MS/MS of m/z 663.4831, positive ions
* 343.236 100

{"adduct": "[2M+Na]+", "formula": "C19H32N2O2", "rdbe": "5", "instrument": "Bruker timsTOF Pro 2", "collision_energy": "40 eV", "ccs": "264.6"}
